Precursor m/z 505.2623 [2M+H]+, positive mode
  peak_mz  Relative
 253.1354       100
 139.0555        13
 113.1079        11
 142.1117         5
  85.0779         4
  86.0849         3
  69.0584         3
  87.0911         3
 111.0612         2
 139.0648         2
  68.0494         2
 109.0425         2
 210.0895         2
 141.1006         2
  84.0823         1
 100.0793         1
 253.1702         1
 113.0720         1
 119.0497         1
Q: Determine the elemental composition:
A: C13H17FN2O2
Q: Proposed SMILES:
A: CC(Oc1ccccc1F)C(=O)N1CCNCC1
Q: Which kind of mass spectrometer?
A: Bruker timsTOF Pro 2
Q: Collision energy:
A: stepped 20/40/60 eV
Q: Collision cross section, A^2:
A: 224.7
